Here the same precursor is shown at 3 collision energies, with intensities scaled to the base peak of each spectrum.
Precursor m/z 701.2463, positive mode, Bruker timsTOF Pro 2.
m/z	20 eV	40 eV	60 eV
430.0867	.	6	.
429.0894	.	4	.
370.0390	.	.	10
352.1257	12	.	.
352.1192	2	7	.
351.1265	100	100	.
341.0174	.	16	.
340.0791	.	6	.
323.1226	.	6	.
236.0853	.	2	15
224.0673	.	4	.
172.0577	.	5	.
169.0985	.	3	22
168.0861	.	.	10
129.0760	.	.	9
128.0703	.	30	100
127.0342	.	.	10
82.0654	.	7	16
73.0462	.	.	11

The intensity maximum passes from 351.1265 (C16H17F2N4O3+) at low energy to 128.0703 (C6H10NO2+) at high energy.
Adduct	[2M+H]+
Fragments	351.1265 C16H17F2N4O3+; 128.0703 C6H10NO2+; 82.0654 C5H8N+
Formula	C16H16F2N4O3
Smiles	O=C(Cc1cc(F)ccc1F)NC1CC(C(=O)O)CC1n1ccnn1
